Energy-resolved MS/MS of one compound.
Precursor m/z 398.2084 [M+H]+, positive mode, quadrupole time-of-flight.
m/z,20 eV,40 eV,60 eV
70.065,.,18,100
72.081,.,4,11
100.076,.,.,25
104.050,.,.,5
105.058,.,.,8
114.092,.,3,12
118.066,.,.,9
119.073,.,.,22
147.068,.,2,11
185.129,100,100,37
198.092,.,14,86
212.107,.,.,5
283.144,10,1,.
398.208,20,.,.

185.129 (C9H17N2O2+) dominates at low energy and 70.065 (C4H8N+) at high energy.
{"fragments": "198.092 C13H12NO+; 185.129 C9H17N2O2+; 147.068 C9H9NO+; 119.073 C8H9N+; 114.092 C6H12NO+; 100.076 C5H10NO+; 72.081 C4H10N+; 70.065 C4H8N+", "formula": "C22H27N3O4", "smiles": "CC(C(=O)Nc1ccc(Oc2ccccc2)cc1)N(C)CC(=O)N1CCOCC1"}
